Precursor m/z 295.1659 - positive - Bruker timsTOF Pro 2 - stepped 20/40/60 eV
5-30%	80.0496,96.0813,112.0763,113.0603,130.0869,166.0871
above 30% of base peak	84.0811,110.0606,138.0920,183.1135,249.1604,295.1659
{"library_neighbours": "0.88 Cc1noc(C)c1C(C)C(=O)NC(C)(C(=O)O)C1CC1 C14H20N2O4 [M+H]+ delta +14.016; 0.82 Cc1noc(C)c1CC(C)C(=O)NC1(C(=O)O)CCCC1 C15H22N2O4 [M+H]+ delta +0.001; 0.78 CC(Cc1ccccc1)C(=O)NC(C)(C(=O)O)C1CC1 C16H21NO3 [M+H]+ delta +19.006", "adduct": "[M+H]+", "formula": "C15H22N2O4", "precursor_ion": "C15H23N2O4+", "fragments": "249.1604 C14H21N2O2+; 183.1135 C9H15N2O2+; 138.0920 C8H12NO+; 130.0869 C6H12NO2+; 113.0603 C6H9O2+; 110.0606 C6H8NO+; 96.0813 C6H10N+; 84.0811 C5H10N+", "name": "2-cyclopropyl-2-{2-[(3,5-dimethyl-1,2-oxazol-4-yl)methyl]propanamido}propanoic acid", "smiles": "Cc1noc(C)c1CC(C)C(=O)NC(C)(C(=O)O)C1CC1"}
